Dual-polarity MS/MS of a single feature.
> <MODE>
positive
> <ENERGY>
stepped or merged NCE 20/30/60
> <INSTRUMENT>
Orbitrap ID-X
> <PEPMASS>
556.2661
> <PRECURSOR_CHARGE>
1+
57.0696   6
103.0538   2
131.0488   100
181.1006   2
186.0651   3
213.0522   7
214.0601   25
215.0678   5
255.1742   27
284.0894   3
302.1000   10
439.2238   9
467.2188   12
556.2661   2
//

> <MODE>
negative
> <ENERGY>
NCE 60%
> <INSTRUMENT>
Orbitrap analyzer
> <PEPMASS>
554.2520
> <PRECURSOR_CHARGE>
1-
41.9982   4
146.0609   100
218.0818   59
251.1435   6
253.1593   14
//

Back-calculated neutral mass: 555.2588 from 556.2661 as [M+H]+, 555.2593 from 554.2520 as [M-H]-.
FORMULA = C32H36F3NO4
FRAGMENTS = from the [M+H]+ precursor, 467.2188 C29H30F3O2+, 302.1000 C14H15F3NO3+, 255.1742 C18H23O+, 214.0601 C11H9F3O+, 131.0488 C9H7O+
SMILES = Cc1cc(OC(CCC(F)(F)F)c2ccc(C(=O)NCCC(=O)O)cc2)cc(C)c1-c1ccc(C(C)(C)C)cc1
NAME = Adomeglivant
